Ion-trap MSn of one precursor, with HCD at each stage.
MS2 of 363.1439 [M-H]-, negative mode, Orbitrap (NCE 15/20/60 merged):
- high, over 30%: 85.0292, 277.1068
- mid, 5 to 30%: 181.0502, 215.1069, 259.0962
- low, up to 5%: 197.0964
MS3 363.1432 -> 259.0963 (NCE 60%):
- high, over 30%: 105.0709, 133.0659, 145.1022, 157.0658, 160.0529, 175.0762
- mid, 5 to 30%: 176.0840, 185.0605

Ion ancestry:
C19H23O7- -(C4H8O3)-> C15H15O4-
formula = C19H24O7
class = Terpene lactones
smiles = C=C(C)C(=O)OC1CC(C)(O)C(=O)CC(O)C(C)=CC2OC(=O)C(=C)C21
